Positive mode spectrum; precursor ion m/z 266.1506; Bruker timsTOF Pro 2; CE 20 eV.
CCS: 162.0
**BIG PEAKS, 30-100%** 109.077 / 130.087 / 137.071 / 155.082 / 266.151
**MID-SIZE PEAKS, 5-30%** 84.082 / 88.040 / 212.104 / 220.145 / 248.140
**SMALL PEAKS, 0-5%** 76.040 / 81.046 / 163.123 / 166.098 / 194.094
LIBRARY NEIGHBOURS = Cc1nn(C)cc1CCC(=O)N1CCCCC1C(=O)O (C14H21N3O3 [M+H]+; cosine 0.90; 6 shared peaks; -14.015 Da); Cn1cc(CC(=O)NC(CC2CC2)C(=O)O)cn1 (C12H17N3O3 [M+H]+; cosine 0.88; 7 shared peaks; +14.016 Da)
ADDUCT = [M+H]+
CANDIDATE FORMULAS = C13H19N3O3 (+2.6 ppm), C11H21F2N3S (+3.4 ppm), C11H16FN7 (-6.8 ppm); 10 CHNOPSFCl formulas within 10 ppm
FORMULA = C13H19N3O3
GROUPS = carboxylic acid; amide; pyrazole
SMILES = CCn1ccc(CC(=O)N(CC(=O)O)C2CCC2)n1
